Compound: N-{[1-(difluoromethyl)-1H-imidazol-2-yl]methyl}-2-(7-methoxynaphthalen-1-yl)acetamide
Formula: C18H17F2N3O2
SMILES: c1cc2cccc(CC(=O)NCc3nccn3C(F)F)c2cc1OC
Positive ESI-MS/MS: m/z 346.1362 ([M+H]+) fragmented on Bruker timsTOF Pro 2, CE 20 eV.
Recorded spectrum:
LARGE [> 30 %]: 148.069 [C5H8F2N3+]; 346.137 [C18H18F2N3O2+]
MEDIUM [5–30 %]: 131.042 [C5H5F2N2+]; 171.081 [C12H11O+]
SMALL [≤ 5 %]: 328.126 [C18H16F2N3O+]
CCS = 172.0
